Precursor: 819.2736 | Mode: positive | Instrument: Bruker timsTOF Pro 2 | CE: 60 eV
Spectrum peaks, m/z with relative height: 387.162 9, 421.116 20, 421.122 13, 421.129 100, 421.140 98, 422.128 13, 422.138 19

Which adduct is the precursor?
[2M+Na]+
What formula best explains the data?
C20H22N4O3S
